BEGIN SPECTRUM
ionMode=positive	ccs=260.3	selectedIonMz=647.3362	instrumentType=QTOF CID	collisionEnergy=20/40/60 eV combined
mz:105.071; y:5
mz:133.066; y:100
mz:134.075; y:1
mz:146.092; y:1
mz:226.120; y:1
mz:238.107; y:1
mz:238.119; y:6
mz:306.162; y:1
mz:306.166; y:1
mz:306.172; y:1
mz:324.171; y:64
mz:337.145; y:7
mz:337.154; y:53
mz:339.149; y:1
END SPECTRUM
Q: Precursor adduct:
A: [2M+H]+
Q: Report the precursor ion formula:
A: C38H43N6O4+
Q: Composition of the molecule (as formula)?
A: C19H21N3O2
Q: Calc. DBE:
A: 11
Q: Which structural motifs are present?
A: amide; urea; benzene ring
Q: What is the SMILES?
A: Cc1ccc(C(=O)Nc2ccccc2CN2CCNC2=O)c(C)c1
